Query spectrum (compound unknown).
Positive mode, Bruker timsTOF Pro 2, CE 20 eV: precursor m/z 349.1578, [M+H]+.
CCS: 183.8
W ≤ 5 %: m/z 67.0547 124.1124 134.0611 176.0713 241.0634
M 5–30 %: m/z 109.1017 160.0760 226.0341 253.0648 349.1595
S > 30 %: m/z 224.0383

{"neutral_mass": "348.1508", "precursor_ion": "C18H25N2O3S+", "fragments": "253.0648 C11H13N2O3S+; 224.0383 C10H10NO3S+; 160.0760 C10H10NO+", "formula": "C18H24N2O3S", "rdbe": "8", "groups": "amide, sulfonamide, benzene ring", "smiles": "CC(=O)N1CCc2cc(S(=O)(=O)NCCC3=CCCCC3)ccc21", "name": "1-acetyl-N-[2-(cyclohex-1-en-1-yl)ethyl]-2,3-dihydro-1H-indole-5-sulfonamide"}
